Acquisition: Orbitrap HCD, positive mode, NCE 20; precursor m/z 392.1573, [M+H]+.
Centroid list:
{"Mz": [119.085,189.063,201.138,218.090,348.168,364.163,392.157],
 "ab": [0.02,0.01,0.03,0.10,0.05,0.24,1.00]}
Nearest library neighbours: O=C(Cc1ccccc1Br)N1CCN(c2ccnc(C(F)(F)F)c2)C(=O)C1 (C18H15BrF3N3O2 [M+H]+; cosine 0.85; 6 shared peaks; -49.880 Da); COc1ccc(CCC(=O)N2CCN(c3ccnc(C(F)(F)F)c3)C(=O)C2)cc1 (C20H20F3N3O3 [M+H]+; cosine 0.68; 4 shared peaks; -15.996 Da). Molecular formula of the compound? C20H20F3N3O2. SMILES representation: CCC(C(=O)N1CCN(c2ccnc(C(F)(F)F)c2)C(=O)C1)c1ccccc1.
